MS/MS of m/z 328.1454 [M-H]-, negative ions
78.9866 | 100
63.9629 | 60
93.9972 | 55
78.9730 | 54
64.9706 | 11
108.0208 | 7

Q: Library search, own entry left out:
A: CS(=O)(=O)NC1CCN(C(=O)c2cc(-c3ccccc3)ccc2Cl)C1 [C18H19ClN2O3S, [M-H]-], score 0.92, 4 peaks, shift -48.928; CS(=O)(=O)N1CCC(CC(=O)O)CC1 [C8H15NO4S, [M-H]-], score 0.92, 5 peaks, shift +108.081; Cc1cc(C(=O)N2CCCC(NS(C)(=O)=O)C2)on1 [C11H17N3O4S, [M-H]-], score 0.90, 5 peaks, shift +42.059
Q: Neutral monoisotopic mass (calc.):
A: 329.1522
Q: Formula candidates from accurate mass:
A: C11H17F2N9O (+0.8 ppm), C13H23N5O3S (+1.6 ppm), C12H25ClFN3O4 (+2.8 ppm), C10H22ClF2N7O (-4.8 ppm), C15H21F2N3O3 (-7.4 ppm); 41 CHNOPSFCl formulas within 10 ppm
Q: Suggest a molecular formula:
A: C13H23N5O3S
Q: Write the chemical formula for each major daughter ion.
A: 93.9972 CH4NO2S-; 78.9866 CH3O2S-; 78.9730 HNO2S-; 64.9706 HO2S-; 63.9629 O2S-
Q: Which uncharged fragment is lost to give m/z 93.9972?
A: C12H18N4O
Q: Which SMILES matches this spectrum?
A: C(=O)(Nc1cnn(CC)c1)N(C)C1CCN(S(C)(=O)=O)CC1
Q: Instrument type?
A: Bruker timsTOF Pro 2
Q: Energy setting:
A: 60 eV
Q: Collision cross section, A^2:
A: 182.7
